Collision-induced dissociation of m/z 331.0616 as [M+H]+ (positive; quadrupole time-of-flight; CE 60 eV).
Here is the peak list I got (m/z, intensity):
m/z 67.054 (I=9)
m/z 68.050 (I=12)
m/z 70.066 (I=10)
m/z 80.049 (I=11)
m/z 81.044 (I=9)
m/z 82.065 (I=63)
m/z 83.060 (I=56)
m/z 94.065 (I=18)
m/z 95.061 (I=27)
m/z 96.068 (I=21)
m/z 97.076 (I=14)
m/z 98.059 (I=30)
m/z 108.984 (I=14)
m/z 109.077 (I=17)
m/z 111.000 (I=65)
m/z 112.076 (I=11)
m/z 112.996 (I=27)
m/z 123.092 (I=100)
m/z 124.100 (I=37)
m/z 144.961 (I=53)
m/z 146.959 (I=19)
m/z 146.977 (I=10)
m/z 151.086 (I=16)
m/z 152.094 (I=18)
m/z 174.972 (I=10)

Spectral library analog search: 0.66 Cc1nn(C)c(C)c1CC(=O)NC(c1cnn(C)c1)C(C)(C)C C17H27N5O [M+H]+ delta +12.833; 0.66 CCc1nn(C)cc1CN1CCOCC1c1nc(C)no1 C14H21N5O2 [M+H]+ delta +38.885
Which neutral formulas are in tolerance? C7H15ClF4N4O2S (+0.9 ppm), C18H15FOS2 (-1.6 ppm), C14H16Cl2N2O3 (+1.6 ppm); 104 CHNOPSFCl formulas within 10 ppm
Neutral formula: C14H16Cl2N2O3
Assign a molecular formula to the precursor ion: C14H17Cl2N2O3+
Fragment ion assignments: 123.092 C7H11N2+, 111.000 C6H4Cl+, 82.065 C5H8N+
Which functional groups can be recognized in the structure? amide; lactam; benzene ring; aryl chloride
Write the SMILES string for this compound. O=C(COc1ccc(Cl)cc1Cl)NCC1CCCC(=O)N1
